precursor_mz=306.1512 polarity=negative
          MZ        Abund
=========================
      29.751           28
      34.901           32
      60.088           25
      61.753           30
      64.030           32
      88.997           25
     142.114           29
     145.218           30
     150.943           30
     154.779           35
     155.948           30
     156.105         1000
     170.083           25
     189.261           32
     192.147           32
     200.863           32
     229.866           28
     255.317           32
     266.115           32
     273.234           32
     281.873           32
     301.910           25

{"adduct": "[M-H]-", "neutral_mass": "307.1584", "formula": "C17H22FNO3", "smiles": "O=C(O)CCC1CCCCN1C(=O)CCc1ccc(F)cc1", "instrument": "Bruker timsTOF Pro 2", "collision_energy": "60 eV", "ccs": "183.6"}
